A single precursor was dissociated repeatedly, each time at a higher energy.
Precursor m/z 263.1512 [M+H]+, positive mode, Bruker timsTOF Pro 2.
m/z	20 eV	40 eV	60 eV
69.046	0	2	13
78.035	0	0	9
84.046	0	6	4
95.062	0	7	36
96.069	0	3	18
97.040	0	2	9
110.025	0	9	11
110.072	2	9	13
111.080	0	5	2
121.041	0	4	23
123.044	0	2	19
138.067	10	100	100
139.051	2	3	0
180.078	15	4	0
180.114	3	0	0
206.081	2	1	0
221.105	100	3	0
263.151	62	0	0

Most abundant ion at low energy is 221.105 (C10H13N4O2+); at high energy it is 138.067 (C6H8N3O+).
{"formula": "C13H18N4O2", "smiles": "Cc1cc(C(=O)Nc2c(C)nn(C(C)C)c2C)no1"}
